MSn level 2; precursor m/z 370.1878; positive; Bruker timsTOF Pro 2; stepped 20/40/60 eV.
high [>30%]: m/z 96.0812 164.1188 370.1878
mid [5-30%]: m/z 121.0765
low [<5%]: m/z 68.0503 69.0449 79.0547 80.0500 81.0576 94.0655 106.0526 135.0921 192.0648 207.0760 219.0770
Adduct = [M+H]+
Formula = C19H23N5O3
Smiles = COc1cc2nc(CN3CCC(c4ncc[nH]4)CC3)[nH]c(=O)c2cc1OC
